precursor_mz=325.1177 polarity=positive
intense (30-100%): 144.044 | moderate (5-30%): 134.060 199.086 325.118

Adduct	[M+H]+
Formula	C18H16N2O4
Precursor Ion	C18H17N2O4+
Groups	amide; benzene ring; indole
Smiles	Cc1cc(OC2CN(C(=O)c3ccc4[nH]ccc4c3)C2)cc(=O)o1
Instrument	Orbitrap ID-X
Collision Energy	NCE 15/20/60 merged
